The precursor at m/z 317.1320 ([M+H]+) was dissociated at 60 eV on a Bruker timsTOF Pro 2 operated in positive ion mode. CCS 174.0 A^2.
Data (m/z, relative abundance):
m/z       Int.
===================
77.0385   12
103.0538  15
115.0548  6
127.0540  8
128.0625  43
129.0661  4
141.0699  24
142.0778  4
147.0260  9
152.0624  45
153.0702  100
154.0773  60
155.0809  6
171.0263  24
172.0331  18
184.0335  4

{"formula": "C17H20N2O2S", "fragments": "184.0335 C12H8S+; 103.0538 C8H7+; 77.0385 C6H5+", "rdbe": "9", "smiles": "CC(=O)NCCC(=O)NC(Cc1ccccc1)c1cccs1"}
